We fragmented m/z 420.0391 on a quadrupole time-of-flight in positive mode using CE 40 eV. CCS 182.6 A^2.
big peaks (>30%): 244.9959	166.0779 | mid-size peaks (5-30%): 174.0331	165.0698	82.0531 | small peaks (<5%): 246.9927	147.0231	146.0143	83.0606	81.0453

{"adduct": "[M+H]+", "neutral_mass": "419.0303", "precursor_ion": "C18H19BrN3O2S+", "fragments": "244.9959 C13H10Br+; 174.0331 C5H8N3O2S+; 166.0779 C13H10+; 165.0698 C13H9+; 82.0531 C4H6N2+", "formula": "C18H18BrN3O2S", "rdbe": "11", "groups": "sulfonamide, benzene ring, pyrazole, aryl bromide", "name": "N-[(2-bromophenyl)(phenyl)methyl]-N,1-dimethyl-1H-pyrazole-5-sulfonamide", "smiles": "CN(C(c1ccccc1)c1ccccc1Br)S(=O)(=O)c1ccnn1C"}
